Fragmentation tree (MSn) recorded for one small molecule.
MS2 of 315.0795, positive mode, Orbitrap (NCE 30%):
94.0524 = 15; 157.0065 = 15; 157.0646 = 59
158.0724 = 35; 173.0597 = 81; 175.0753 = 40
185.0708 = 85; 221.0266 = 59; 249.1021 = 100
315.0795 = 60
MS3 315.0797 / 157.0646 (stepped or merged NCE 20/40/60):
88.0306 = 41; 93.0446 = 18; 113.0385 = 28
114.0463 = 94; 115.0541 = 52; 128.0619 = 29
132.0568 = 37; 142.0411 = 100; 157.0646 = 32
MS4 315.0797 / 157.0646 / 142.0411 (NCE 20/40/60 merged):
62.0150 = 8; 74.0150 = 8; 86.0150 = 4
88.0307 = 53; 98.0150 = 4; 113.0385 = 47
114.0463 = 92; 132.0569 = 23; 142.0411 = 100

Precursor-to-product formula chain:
C16H15N2O3S+, minus C5H6N2O2S gives C11H9O+, minus CH3 gives C10H6O+
1. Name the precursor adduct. [M+H]+
2. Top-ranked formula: C16H14N2O3S
3. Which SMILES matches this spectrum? COc1ccc2cc(S(=O)(=O)Nc3ccccn3)ccc2c1
